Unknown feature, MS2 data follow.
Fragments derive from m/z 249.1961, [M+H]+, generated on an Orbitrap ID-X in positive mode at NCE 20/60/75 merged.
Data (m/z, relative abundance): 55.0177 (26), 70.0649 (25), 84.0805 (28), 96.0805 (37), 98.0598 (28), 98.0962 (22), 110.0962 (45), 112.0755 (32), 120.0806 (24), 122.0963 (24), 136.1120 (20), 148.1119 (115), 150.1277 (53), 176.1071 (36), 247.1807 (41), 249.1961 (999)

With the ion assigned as [M+H]+, the free molecule has mass 249.1961 - 1.0073 = 248.1888.
5 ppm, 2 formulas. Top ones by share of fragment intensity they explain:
C15H24N2O -0.2 ppm, 100%
C12H25FN2O2 -4.8 ppm, 21%
Best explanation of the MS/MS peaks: C15H24N2O (-0.2 ppm, RDBE 5).
Sub-formulas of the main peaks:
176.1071 C11H14NO+, loss of C4H11N
150.1277 C10H16N+, loss of C5H9NO
148.1119 C10H14N+, loss of C5H11NO
110.0962 C7H12N+, loss of C8H13NO
96.0805 C6H10N+, loss of C9H15NO
Candidate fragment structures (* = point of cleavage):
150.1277 *CC1CCCN2CCCC(*)C12
148.1119 *CC1CCCN2CCCC(*)C12
These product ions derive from O=C1CCCC2C3CCCN4CCCC(CN12)C34, molecular formula C15H24N2O.
Chemotaxonomic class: Matrine alkaloids
Documented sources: Sophora flavescens, Sophora alopecuroides, Sophora tonkinensis, among others
